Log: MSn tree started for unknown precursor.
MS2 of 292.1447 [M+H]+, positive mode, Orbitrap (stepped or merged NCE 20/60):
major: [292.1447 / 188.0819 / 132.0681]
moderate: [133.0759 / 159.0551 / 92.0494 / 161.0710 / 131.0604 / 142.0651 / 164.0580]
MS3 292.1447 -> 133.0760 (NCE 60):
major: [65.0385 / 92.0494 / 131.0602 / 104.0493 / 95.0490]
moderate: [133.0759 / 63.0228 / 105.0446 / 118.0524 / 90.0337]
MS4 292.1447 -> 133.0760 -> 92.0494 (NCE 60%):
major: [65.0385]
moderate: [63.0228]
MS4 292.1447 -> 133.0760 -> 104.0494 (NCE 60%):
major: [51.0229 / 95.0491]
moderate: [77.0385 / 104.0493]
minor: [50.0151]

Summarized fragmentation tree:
C18H18N3O+ -(C10H9NO)-> C8H9N2+ -(C2H3N)-> C6H6N+
C18H18N3O+ -(C10H9NO)-> C8H9N2+ -(CH3N)-> C7H6N+
Which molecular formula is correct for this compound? C18H17N3O
Give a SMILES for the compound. Cn1cnc2cc(C(=O)N3CCc4ccccc4C3)ccc21
